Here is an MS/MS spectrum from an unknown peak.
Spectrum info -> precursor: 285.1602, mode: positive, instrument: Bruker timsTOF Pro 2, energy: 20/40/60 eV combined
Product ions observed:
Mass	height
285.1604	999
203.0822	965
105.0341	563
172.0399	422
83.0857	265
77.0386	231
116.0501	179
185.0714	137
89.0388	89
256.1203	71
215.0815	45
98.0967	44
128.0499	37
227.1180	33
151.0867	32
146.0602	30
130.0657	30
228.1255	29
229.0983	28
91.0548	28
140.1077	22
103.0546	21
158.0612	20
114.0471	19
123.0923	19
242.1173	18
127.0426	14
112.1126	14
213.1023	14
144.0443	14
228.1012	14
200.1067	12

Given [M+H]+, one obtains M = 285.1602 - 1.0073 = 284.1529 Da.
23 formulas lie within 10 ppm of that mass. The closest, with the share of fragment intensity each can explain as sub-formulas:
C10H20N8S -0.8 ppm, 74%
C17H20N2O2 +1.6 ppm, 100%
C12H21ClN6 +4.6 ppm, 88%
C10H17FN8O +7.0 ppm, 85%
Discriminating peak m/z 140.1077: C17H20N2O2 explains as C8H14NO+; C12H21ClN6 has no candidate.
Assigned: C17H20N2O2; ppm error +1.6; rings + double bonds 9.
Formulas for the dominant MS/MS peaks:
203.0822 C11H11N2O2+, loss of C6H10
185.0714 C11H9N2O+, loss of C6H12O
172.0399 C10H6NO2+, loss of C7H15N
116.0501 C8H6N+, loss of C9H15NO2
105.0341 C7H5O+, loss of C10H16N2O
83.0857 C6H11+, loss of C11H10N2O2
77.0386 C6H5+, loss of C11H16N2O2; phenyl
Name: N-methyl-N-[1-(1-methylcyclopropyl)ethyl]-5-phenyl-1,2-oxazole-3-carboxamide; Formula: C17H20N2O2; SMILES: CC(N(C)C(=O)c1cc(-c2ccccc2)on1)C1(C)CC1
